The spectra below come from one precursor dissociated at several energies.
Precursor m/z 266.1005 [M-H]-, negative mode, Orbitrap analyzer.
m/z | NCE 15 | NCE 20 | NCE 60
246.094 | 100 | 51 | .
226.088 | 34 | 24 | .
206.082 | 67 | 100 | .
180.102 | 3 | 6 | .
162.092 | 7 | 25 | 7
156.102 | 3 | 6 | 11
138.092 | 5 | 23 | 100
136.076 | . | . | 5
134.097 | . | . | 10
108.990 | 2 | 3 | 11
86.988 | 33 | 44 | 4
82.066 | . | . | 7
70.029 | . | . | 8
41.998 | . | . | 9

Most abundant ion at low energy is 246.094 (C11H14F2NO3-); at high energy it is 138.092 (C8H12NO-).
Identify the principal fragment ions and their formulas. 246.094 C11H14F2NO3-, 226.088 C11H13FNO3-, 206.082 C11H12NO3-, 162.092 C10H12NO-, 156.102 C8H14NO2-, 138.092 C8H12NO-, 108.990 C3F3O-
Deduce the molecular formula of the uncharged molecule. C11H16F3NO3
Which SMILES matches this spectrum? O=C(O)CCC1CCCN(C(=O)CC(F)(F)F)C1
